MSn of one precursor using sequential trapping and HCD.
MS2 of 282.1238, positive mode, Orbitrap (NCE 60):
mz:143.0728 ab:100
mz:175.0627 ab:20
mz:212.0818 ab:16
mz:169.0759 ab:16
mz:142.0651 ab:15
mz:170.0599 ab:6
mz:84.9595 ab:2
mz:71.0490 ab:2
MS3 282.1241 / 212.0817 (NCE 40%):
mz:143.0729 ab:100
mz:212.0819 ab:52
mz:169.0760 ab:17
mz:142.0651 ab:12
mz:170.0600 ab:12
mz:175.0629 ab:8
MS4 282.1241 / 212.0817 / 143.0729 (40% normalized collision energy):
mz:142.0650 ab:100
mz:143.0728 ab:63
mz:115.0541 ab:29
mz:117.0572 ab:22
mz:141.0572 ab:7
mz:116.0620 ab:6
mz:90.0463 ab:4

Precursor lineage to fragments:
C16H16N3O2+, minus C4H6O gives C12H10N3O+, minus C2HN2O gives C10H9N+
Q: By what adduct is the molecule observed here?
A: [M+H]+
Q: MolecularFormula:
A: C16H15N3O2
Q: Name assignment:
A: 4-methyl-6-[3-(oxolan-2-yl)-1,2,4-oxadiazol-5-yl]quinoline
Q: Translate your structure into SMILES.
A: Cc1ccnc2ccc(-c3nc(C4CCCO4)no3)cc12
